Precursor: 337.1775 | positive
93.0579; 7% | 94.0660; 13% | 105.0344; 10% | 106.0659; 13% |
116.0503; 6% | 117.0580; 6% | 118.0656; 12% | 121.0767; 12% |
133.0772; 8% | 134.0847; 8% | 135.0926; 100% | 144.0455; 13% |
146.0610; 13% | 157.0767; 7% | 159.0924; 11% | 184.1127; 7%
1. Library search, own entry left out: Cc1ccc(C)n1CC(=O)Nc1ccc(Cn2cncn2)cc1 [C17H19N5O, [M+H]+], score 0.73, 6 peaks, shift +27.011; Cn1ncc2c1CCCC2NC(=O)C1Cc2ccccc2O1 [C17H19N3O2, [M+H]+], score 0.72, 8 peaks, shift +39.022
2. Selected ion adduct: [M+H]+
3. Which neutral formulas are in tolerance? C10H22ClFN10 (+0.2 ppm), C18H20N6O (+1.1 ppm), C17H30ClFOS (+3.7 ppm), C17H25ClN4O (-4.4 ppm), C22H24O3 (-6.9 ppm); 41 CHNOPSFCl formulas within 10 ppm
4. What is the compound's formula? C18H20N6O
5. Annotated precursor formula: C18H21N6O+
6. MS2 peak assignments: 146.0610 C9H8NO+; 144.0455 C9H6NO+; 135.0926 C8H11N2+; 106.0659 C7H8N+; 94.0660 C6H8N+
7. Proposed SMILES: CN(Cc1ccc(N(C)C)nc1)C(=O)c1cccc(-n2ccnn2)c1
8. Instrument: Bruker timsTOF Pro 2
9. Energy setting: 40 eV
10. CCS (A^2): 174.2
